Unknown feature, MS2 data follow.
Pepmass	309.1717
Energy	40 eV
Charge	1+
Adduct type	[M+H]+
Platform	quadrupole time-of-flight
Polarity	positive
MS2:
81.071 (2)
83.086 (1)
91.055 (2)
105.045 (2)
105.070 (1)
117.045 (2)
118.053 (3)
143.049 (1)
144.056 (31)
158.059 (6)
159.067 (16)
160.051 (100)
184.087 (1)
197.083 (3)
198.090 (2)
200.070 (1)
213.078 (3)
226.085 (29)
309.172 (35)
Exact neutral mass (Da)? 308.1637. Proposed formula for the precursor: C18H21N4O+. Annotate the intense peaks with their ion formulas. 226.085 C12H10N4O+; 159.067 C8H7N4+; 158.059 C10H8NO+. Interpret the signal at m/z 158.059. C10H8NO+. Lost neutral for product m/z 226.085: C6H11. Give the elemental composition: C18H20N4O. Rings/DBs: 11. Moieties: pyridine. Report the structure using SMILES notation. n1oc(C2CC2C2CCCCC2)nc1-c1ccnc2[nH]ccc12.
